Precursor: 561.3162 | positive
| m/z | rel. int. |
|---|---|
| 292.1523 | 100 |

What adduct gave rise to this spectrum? [2M+Na]+. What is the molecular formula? C14H23NO4. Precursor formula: C28H46N2NaO8+. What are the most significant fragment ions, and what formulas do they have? 292.1523 C14H23NNaO4+. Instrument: Bruker timsTOF Pro 2. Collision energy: 60 eV. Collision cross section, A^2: 223.4.
